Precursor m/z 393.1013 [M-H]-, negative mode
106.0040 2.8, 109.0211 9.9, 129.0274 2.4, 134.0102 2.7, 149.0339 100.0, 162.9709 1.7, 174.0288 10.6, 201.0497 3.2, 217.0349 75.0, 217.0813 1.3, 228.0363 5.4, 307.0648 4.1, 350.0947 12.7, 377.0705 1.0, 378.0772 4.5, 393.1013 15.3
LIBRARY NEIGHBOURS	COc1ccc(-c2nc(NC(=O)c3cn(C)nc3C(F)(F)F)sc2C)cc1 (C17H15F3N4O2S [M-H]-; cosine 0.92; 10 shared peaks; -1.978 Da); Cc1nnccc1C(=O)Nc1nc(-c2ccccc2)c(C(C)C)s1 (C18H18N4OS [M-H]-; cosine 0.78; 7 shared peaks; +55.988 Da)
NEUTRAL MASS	394.1075
FORMULA	C18H17F3N4OS
SMILES	CC(C)c1sc(NC(=O)c2cn(C)nc2C(F)(F)F)nc1-c1ccccc1
NAME	1-methyl-N-[4-phenyl-5-(propan-2-yl)-1,3-thiazol-2-yl]-3-(trifluoromethyl)-1H-pyrazole-4-carboxamide
INSTRUMENT	Bruker timsTOF Pro 2
COLLISION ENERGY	40 eV
CCS	199.9
